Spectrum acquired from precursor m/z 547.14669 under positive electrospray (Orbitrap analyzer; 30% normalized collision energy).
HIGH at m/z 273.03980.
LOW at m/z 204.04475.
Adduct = [M+H]+
Candidate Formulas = C25H22ClF3N6O3 (0.0 ppm), C24H32Cl2F4O3S (+1.6 ppm), C23H27ClF3N4O4P (-3.0 ppm), C30H28Cl2N4S (-3.2 ppm), C26H17F3N8O3 (+3.4 ppm); 344 CHNOPSFCl formulas within 5 ppm
Formula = C25H22ClF3N6O3
Fragments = 273.03980 C12H9ClF3N2+
Groups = carboxylic acid, primary amine, benzene ring, pyrazole, pyrimidine, trifluoromethyl, aryl chloride
Smiles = Cc1ccn(-c2cc(Cl)ccc2C(Oc2cc(-c3ccc(CC(N)C(=O)O)cc3)nc(N)n2)C(F)(F)F)n1
Name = Telotristat
